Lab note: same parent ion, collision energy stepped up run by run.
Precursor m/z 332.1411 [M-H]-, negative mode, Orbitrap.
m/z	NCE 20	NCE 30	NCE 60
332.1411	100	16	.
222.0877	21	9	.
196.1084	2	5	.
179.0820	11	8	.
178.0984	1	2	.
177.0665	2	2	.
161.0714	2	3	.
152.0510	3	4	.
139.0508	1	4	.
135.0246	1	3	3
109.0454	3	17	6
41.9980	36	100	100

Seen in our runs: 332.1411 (C17H19FN3O3-) tops the low-energy scan, 41.9980 (CNO-) tops the high-energy scan.
Question: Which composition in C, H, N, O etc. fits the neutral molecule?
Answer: C17H20FN3O3
Question: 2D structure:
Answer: Cc1noc(C2CC(O)C(CNC(=O)Cc3ccc(F)cc3)C2)n1
